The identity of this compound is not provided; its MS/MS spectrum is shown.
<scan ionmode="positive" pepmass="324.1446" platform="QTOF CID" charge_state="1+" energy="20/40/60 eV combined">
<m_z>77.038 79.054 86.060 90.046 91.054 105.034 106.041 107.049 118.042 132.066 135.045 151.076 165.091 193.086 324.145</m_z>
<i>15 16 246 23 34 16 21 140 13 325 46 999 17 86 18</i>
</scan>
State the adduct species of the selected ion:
[M+H]+
Based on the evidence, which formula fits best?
C16H21NO6
Translate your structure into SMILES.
COc1ccc(CCC(=O)N2CCOCC2C(=O)O)cc1OC
